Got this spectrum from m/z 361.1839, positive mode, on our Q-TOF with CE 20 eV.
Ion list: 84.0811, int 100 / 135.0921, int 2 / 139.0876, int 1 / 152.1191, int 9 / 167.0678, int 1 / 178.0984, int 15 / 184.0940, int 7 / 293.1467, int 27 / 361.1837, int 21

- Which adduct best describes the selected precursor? [M+H]+
- Proposed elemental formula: C19H22F2N4O
- Which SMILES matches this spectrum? O=C(NCC1(c2ccc(F)cc2F)CC1)N1CCCCC1c1cn[nH]c1
- Which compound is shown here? N-{[1-(2,4-difluorophenyl)cyclopropyl]methyl}-2-(1H-pyrazol-4-yl)piperidine-1-carboxamide
